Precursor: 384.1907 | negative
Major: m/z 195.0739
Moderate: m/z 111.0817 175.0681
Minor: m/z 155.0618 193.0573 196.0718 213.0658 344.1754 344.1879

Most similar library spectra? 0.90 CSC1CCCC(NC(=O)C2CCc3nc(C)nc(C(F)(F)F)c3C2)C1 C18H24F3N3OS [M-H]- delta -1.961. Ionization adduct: [M-H]-. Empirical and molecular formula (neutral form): C19H26F3N3O2. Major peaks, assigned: 195.0739 C10H9F2N2-, 175.0681 C10H8FN2-, 155.0618 C10H7N2-, 111.0817 C7H11O-. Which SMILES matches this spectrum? Cc1nc2c(c(C(F)(F)F)n1)CC(C(=O)NCC1(CO)CCCCC1)CC2. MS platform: Bruker timsTOF Pro 2. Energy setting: 40 eV. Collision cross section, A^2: 189.6.
